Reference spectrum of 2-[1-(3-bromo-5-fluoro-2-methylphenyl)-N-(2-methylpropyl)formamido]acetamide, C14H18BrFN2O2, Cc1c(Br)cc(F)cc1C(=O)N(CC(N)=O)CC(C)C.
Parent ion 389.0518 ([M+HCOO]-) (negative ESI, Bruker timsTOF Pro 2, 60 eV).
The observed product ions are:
78.918, 100
98.011, 21
98.015, 3
155.082, 18
